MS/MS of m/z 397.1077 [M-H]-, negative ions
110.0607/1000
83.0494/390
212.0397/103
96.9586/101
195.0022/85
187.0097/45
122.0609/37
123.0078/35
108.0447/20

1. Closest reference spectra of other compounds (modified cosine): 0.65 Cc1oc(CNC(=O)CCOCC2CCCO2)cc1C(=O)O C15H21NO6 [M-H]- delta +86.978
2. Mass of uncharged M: 398.1148
3. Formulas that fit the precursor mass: C17H22N2O7S (+0.5 ppm), C10H19F5N6O3S (-2.4 ppm), C10H26Cl2FN6O3P (-3.8 ppm), C14H18N6O8 (-9.1 ppm); 187 CHNOPSFCl formulas within 10 ppm
4. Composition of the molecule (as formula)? C17H22N2O7S
5. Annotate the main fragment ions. 212.0397 C9H10NO3S-, 110.0607 C6H8NO-, 83.0494 C5H7O-
6. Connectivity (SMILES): COc1ccc(OC)c(S(=O)(=O)N2CCN(C(=O)C3(C(=O)O)CC3)CC2)c1
7. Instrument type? Bruker timsTOF Pro 2
8. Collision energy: 60 eV
9. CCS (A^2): 209.2
